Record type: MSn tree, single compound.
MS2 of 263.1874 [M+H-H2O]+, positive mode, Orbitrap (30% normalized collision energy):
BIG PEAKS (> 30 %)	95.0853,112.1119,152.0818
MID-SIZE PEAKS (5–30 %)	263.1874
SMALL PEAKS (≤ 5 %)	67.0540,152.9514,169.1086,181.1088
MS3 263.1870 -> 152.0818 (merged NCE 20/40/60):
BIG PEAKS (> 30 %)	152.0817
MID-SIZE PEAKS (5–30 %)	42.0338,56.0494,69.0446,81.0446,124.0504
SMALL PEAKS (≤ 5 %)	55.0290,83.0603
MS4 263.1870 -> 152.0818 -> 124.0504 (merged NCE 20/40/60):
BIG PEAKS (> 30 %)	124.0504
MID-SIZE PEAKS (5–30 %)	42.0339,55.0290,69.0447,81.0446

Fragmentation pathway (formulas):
C14H23N4O+ -(C7H13N)-> C7H10N3O+ -(C2H4)-> C5H6N3O+
1. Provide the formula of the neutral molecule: C14H24N4O2
2. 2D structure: CCc1nn(C)cc1NC(=O)NCC1(O)CCCCC1
